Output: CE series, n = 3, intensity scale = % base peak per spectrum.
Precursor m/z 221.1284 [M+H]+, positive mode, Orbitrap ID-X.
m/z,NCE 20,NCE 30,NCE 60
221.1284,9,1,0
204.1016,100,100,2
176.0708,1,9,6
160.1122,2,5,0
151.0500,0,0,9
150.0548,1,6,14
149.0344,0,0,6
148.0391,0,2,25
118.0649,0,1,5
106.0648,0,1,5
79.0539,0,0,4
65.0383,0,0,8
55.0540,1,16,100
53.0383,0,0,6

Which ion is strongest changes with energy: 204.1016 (C12H14NO2+) at the low end, 55.0540 (C4H7+) at the high end.
Question: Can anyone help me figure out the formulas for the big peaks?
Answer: 204.1016 C12H14NO2+, 150.0548 C8H8NO2+, 148.0391 C8H6NO2+, 55.0540 C4H7+
Question: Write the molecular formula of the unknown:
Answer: C12H16N2O2
Question: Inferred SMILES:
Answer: NC1CCN(c2ccc(C(=O)O)cc2)CC1
